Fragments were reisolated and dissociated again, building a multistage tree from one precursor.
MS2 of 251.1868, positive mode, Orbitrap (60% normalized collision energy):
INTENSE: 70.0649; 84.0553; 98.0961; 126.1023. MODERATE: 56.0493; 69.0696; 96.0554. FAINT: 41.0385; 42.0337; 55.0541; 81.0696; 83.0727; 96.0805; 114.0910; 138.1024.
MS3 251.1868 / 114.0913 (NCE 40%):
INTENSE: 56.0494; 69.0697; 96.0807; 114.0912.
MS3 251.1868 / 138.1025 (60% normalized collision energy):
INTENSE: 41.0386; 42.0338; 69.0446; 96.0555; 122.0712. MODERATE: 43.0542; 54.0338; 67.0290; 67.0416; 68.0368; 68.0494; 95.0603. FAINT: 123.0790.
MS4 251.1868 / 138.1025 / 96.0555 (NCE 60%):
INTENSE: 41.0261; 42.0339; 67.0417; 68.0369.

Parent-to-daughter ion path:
C13H23N4O+, minus C7H11N3 gives C6H12NO+
C13H23N4O+, minus C6H11NO gives C7H12N3+, minus C3H6 gives C4H6N3+
Q: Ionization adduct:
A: [M+H]+
Q: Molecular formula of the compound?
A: C13H22N4O
Q: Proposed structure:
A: CC(C)c1cc(NC(=O)C2(C)CCCNC2)n[nH]1
